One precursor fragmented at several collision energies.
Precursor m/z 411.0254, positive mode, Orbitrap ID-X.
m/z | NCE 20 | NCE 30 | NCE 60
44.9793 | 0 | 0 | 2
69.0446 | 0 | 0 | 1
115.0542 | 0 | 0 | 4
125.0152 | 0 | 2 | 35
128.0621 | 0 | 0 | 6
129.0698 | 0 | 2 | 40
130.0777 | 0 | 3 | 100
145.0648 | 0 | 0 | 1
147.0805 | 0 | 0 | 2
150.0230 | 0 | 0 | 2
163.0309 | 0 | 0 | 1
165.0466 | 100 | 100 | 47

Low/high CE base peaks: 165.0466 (C10H10Cl+) / 130.0777 (C10H10+).
Question: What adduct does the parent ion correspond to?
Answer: [M+H]+
Question: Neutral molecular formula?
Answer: C19H17Cl3N2S
Question: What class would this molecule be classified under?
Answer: Benzenoids > Benzene and substituted derivatives > Phenylbutylamines
Question: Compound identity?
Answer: Butoconazole
Question: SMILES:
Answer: Clc1ccc(CCC(Cn2ccnc2)Sc2c(Cl)cccc2Cl)cc1
